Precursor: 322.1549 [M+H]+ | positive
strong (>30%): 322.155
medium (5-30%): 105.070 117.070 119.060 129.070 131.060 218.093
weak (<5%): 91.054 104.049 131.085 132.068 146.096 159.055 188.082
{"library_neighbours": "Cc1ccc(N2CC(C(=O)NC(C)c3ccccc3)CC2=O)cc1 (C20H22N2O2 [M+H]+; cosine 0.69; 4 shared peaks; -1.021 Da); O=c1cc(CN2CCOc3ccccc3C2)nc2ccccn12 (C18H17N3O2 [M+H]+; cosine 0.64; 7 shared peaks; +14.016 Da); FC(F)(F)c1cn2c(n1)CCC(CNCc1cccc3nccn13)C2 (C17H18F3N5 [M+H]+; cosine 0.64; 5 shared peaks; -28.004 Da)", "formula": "C19H19N3O2", "groups": "amide, benzene ring, imidazole", "smiles": "O=C(Cn1cnc2ccccc21)NCC1Cc2ccccc2CO1", "instrument": "Orbitrap ID-X", "collision_energy": "merged NCE 20/45/60"}
